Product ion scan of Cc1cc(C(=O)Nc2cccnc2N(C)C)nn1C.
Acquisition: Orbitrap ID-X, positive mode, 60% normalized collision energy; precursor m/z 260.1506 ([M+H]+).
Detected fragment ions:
strong (>30%): 123.0549 [C6H7N2O+] 141.0655
medium (5-30%): 54.0336
weak (<5%): 42.0337 [C2H4N+] 109.0756 [C6H9N2+]
